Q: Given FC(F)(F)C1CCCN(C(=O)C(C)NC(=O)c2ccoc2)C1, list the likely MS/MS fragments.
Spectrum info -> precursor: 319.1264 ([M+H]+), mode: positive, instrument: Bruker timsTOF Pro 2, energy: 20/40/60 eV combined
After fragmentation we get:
(82.066 0.101);(95.013 0.098);(115.087 0.101);(154.085 0.238);(166.051 0.163);(196.053 0.147);(204.025 0.148);(319.122 1.000)
CCS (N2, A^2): 228.2
